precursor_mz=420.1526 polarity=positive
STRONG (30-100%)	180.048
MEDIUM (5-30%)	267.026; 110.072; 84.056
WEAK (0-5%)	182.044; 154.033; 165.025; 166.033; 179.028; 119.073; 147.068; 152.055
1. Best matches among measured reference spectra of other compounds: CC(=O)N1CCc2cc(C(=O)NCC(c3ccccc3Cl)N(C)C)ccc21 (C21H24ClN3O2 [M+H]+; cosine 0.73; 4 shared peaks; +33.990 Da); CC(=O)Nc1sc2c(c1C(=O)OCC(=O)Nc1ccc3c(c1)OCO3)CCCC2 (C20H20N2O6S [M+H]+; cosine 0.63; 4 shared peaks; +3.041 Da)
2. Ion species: [M+H]+
3. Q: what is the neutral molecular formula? C19H25N5O2S2
4. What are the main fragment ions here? 110.072 C5H8N3+, 84.056 C3H6N3+
5. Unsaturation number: 10
6. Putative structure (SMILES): CCn1c(SC(C)C(=O)Nc2ccnn2C(C)C)nc2sc(C)c(C)c2c1=O
7. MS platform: Bruker timsTOF Pro 2
8. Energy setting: 60 eV
9. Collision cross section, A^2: 197.3
